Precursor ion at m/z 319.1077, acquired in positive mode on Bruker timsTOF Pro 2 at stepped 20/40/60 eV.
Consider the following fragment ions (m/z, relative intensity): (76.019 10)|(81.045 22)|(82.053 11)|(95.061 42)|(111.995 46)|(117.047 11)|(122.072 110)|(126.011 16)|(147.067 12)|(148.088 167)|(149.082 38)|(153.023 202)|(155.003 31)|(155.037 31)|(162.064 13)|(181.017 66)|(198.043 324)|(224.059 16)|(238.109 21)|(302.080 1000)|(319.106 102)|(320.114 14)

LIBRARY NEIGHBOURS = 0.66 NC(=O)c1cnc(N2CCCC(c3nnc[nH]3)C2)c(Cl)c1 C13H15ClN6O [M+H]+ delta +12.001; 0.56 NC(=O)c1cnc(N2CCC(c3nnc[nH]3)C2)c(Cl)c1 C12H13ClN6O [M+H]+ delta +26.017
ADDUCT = [M+H]+
FORMULA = C14H15ClN6O
FRAGMENTS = 302.080 C14H13ClN5O+; 198.043 C8H9ClN3O+; 153.023 C7H6ClN2+
GROUPS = amide; pyridine; piperazine; aryl chloride
SMILES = NC(=O)c1cnc(N2CCN(c3cnccn3)CC2)c(Cl)c1
